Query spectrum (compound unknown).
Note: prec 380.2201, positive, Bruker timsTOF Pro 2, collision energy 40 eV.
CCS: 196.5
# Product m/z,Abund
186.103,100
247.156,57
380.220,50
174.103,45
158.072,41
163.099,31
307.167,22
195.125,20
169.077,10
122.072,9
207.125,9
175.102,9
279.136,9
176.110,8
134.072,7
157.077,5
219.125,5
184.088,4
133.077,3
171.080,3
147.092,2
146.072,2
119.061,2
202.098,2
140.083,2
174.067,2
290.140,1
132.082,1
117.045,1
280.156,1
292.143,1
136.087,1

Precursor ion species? [M+H]+
Elemental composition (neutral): C20H25N7O
Connectivity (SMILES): c1nc(NC2CCN(c3nc(C(=O)N(C)C)nc(C)c3C)C2)cc(C)c1C#N
